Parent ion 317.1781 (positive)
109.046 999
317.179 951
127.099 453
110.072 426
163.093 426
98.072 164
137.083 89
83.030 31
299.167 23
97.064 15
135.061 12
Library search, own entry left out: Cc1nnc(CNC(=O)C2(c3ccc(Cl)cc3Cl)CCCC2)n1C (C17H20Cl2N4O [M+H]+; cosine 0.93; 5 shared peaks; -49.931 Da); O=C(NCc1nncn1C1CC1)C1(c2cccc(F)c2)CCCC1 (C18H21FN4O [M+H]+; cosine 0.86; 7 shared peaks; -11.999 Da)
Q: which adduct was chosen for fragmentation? [M+H]+
What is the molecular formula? C17H21FN4O
Fragment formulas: 163.093 C11H12F+; 127.099 C5H11N4+; 109.046 C7H6F+; 98.072 C4H8N3+
Any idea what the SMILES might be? Cn1cnnc1CCNC(=O)C1(c2ccc(F)cc2)CCCC1
Which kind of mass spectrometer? Bruker timsTOF Pro 2
Collision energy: stepped 20/40/60 eV
Collision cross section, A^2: 176.8
